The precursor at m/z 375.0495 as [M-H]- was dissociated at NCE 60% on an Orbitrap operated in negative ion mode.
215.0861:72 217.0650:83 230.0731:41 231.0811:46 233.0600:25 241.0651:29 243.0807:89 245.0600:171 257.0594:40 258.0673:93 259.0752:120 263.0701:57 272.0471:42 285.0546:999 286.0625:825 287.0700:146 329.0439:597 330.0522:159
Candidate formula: C21H12O7
Major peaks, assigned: 330.0522 C20H10O5-, 329.0439 C20H9O5-, 287.0700 C19H11O3-, 286.0625 C19H10O3-, 285.0546 C19H9O3-
Which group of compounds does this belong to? Organoheterocyclic compounds > Benzopyrans > 1-benzopyrans
Predicted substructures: carboxylic acid; lactone; phenol; benzene ring
Name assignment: 6-Carboxyfluorescein
Which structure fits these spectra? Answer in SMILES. O=C(O)c1ccc2c(c1)C1(OC2=O)c2ccc(O)cc2Oc2cc(O)ccc21
